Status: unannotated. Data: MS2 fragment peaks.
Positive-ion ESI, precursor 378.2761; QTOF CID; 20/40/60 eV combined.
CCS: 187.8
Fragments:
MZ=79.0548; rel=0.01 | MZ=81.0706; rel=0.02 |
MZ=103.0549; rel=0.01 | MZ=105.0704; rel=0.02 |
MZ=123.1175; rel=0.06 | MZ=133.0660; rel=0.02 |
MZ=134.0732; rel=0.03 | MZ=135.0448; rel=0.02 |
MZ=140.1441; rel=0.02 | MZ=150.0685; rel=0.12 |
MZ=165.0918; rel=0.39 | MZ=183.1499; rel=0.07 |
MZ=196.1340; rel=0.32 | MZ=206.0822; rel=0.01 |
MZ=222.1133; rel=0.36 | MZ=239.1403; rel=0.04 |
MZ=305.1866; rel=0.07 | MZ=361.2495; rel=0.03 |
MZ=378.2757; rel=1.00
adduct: [M+H]+
precursor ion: C21H36N3O3+
formula: C21H35N3O3
smiles: COc1ccc(CCN(C)C(=O)NC2CC(C)(C)NC(C)(C)C2)cc1OC
